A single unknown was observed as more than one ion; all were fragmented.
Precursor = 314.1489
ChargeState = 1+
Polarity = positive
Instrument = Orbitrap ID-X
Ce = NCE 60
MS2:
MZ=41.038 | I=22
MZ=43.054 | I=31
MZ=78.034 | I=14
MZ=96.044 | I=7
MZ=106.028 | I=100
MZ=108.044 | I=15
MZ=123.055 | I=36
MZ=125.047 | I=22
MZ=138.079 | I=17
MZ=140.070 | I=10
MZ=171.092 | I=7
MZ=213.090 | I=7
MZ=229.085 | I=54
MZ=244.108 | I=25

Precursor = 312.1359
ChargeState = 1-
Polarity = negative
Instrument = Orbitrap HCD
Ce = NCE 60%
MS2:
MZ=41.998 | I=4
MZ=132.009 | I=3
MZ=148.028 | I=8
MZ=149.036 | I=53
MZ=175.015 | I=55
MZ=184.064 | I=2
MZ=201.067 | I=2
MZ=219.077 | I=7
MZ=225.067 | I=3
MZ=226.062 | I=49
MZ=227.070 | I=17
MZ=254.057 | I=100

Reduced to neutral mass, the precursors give 313.1416 from 314.1489 as [M+H]+, 313.1432 from 312.1359 as [M-H]-.
Which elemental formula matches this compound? C17H19N3O3
Which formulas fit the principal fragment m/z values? from the [M+H]+ precursor, 244.108 C13H14N3O2+; 123.055 C6H7N2O+; 106.028 C6H4NO+; 43.054 C3H7+; 41.038 C3H5+
Any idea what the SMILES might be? COc1cc(NC(=O)c2cccnc2)ccc1NC(=O)C(C)C
